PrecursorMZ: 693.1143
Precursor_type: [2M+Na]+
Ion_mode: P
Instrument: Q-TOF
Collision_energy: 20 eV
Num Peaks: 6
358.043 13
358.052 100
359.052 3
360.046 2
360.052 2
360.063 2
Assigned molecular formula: C16H14FNO4S
